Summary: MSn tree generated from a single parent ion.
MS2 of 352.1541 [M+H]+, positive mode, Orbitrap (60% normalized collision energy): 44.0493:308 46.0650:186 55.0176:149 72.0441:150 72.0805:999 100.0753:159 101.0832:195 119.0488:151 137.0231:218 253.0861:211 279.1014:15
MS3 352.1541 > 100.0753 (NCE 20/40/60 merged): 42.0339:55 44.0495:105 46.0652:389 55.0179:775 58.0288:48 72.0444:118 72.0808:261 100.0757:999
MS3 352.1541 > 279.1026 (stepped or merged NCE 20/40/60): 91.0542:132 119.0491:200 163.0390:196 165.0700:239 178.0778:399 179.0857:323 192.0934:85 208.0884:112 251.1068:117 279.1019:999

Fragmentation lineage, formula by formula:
C21H22NO4+ -(C16H12O3)-> C5H10NO+
C21H22NO4+ -(C3H7NO)-> C18H15O3+
Formula: C21H21NO4
Smiles: Cc1ccccc1-c1cc(=O)oc2cc(OC(C)C(=O)N(C)C)ccc12
Name: IMT1
